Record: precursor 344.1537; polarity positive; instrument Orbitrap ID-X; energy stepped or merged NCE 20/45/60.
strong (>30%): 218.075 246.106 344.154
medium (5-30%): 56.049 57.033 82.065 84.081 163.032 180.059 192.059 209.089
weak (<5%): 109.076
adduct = [M+H]+
formula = C17H21N5OS
smiles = o1nc(C2CCCCN2c2ncnc3sc(C)c(C)c23)nc1CC
